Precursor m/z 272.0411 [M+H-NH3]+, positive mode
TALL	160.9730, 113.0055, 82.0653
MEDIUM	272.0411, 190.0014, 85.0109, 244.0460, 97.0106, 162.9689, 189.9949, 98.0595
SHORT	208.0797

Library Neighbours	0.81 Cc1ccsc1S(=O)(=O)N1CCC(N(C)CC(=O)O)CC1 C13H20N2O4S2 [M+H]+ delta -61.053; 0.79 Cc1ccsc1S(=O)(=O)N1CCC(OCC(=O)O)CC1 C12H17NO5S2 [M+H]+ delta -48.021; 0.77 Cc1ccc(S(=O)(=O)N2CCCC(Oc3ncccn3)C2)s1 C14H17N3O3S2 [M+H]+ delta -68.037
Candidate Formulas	C11H16N2O3S2 (+0.5 ppm), C11H14ClFN4S (-2.8 ppm), C11H16F4S2 (-9.0 ppm); 56 CHNOPSFCl formulas within 10 ppm
Formula	C11H16N2O3S2
Smiles	Cc1ccc(S(=O)(=O)N2CCC(C(N)=O)CC2)s1
Instrument	Bruker timsTOF Pro 2
Collision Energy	20/40/60 eV combined
Ccs	152.4
